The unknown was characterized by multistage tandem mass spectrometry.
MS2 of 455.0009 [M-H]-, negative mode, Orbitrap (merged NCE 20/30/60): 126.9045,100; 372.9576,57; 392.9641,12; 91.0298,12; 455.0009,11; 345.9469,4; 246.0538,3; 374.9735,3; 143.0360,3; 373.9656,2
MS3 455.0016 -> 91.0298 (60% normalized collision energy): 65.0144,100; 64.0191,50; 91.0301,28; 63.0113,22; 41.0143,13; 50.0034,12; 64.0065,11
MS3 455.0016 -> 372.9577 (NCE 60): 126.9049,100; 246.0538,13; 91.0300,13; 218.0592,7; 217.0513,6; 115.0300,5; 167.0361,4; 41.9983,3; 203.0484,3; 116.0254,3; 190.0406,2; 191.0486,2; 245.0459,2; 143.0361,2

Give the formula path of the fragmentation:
C16H13FIN4O3- -(C2H7FO2)-> C14H6IN4O-
Q: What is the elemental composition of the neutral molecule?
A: C16H14FIN4O3
Q: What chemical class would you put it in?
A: Organoheterocyclic compounds / Imidazopyridines
Q: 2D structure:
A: O=C(NOCCO)c1ccc2cncn2c1Nc1ccc(I)cc1F
